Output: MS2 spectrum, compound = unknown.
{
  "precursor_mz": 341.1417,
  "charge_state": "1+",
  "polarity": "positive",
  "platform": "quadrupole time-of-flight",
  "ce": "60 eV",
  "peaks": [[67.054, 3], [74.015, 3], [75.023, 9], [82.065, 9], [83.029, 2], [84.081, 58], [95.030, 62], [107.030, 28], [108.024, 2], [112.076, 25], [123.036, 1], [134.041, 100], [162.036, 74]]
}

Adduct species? [M+H]+
What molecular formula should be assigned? C18H17FN4O2
What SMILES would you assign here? O=C(c1cc(-c2cccc(F)c2)no1)N1CCCC1Cn1cccn1
